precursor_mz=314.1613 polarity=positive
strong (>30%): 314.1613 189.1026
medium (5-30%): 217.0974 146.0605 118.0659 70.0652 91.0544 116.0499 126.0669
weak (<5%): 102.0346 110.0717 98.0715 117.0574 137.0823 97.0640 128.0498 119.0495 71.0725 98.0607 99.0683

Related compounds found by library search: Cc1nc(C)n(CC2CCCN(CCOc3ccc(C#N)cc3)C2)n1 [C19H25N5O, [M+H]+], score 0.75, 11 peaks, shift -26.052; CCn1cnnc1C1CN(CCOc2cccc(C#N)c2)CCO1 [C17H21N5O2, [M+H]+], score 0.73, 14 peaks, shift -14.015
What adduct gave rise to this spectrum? [M+H]+
Neutral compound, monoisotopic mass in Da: 313.1539
Which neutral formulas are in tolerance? C16H19N5O2 (+0.5 ppm), C15H24ClN3O2 (-5.4 ppm), C9H24N5O5P (+8.0 ppm); 25 CHNOPSFCl formulas within 10 ppm
Neutral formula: C16H19N5O2
State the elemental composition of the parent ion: C16H20N5O2+
Ring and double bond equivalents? 10
Substructure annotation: tertiary amine; nitrile; benzene ring; morpholine
Tentative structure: Cc1n[nH]c(C2CN(CCOc3cccc(C#N)c3)CCO2)n1
MS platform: Bruker timsTOF Pro 2
Which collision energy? 20/40/60 eV combined
CCS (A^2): 173.5
